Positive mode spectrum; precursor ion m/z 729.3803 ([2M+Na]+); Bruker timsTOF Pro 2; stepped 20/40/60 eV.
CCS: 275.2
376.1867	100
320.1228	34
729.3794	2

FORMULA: C18H23N7O
GROUPS: amide; pyridine; pyrazole
SMILES: Cc1nn(C)c2nc(C3CC3)cc(C(=O)Nc3ncnn3C(C)(C)C)c12
